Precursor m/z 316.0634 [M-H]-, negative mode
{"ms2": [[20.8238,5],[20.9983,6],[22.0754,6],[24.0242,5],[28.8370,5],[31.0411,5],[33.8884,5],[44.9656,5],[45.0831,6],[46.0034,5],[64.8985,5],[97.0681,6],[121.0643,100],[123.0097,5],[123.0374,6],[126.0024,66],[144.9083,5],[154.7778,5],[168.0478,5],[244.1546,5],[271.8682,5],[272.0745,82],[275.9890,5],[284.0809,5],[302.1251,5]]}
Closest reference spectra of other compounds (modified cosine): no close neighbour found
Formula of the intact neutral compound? C16H15NO4S
Which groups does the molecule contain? carboxylic acid, amide, benzene ring, thiophene
Propose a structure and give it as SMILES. CC(NC(=O)c1ccc(C(=O)O)s1)C1COc2ccccc21
Instrument: Bruker timsTOF Pro 2
CE: 40 eV
CCS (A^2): 270.6
